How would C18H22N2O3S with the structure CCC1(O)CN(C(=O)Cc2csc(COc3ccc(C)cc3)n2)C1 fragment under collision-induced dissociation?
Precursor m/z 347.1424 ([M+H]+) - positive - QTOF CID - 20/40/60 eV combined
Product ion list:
peak_mz = 84.082, 100.076, 102.092, 110.007, 111.015, 126.038, 138.002, 139.010, 140.017, 218.064, 239.086, 240.094, 246.059, 347.142
RelativeIntensity = 18, 8, 17, 14, 27, 2, 5, 7, 11, 5, 35, 100, 3, 78
annotation = C5H10N+, C5H10NO+, C5H12NO+, C5H4NS+, C5H5NS+, -, C6H4NOS+, C6H5NOS+, C6H6NOS+, C12H12NOS+, C11H15N2O2S+, C11H16N2O2S+, C13H12NO2S+, C18H23N2O3S+
CCS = 190.6
